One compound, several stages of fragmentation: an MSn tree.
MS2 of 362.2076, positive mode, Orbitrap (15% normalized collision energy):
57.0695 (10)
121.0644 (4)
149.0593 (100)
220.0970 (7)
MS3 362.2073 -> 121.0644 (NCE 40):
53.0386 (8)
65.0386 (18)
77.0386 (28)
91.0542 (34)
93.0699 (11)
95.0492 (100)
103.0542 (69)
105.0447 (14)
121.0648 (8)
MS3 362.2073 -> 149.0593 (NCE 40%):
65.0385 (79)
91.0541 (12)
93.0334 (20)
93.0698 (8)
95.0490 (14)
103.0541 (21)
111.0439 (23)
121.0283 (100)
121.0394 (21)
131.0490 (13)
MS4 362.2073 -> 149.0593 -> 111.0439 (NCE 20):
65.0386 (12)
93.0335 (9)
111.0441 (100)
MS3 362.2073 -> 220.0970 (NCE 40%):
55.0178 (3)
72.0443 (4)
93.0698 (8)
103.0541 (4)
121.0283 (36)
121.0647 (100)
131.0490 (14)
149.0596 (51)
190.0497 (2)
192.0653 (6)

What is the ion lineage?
C19H28N3O4+ -(C11H19N3O3)-> C8H9O+
C19H28N3O4+ -(C10H19N3O2)-> C9H9O2+ -(C3H2)-> C6H7O2+
adduct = [M+H]+
formula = C19H27N3O4
smiles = O(CC)c1ccccc1C(=O)N(C)Cc1nc(C(C)OCC(C)C)no1
